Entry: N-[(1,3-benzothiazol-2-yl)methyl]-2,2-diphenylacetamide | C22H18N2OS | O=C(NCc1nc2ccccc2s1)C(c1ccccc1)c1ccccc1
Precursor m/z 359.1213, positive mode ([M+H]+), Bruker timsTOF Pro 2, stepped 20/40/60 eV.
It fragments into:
        mz         RA        ion
================================
   148.022       0.26    C8H6NS+
   151.055       0.02
   152.063       0.26
   165.059       0.55
   166.051       0.02
   166.078       0.11    C13H10+
   167.087       1.00    C13H11+
   359.122       0.20 C22H19N2OS+
Collision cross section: 186.9
